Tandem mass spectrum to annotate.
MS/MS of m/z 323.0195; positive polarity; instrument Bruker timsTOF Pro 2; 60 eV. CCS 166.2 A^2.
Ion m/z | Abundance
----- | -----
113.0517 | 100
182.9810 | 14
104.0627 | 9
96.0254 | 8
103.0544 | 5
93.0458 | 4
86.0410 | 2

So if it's [M+H]+, the molecule itself is 323.0195 - 1.0073 = 322.0122 Da.
Elemental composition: C14H12BrFN2O, +1.6 ppm, RDBE 9.
Observed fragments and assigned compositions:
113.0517 C5H6FN2+, loss of C9H7BrO
103.0544 C8H7+, loss of C6H6BrFN2O
96.0254 C5H3FN+, loss of C9H10BrNO
Cleavage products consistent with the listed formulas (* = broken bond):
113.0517 *Nc1ccncc1F
103.0544 *Cc1cccc(*)c1C
96.0254 *c1ccncc1F
Identification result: 2-(3-bromo-2-methylphenyl)-N-(3-fluoropyridin-4-yl)acetamide (C14H12BrFN2O) with SMILES Cc1c(Br)cccc1CC(=O)Nc1ccncc1F.
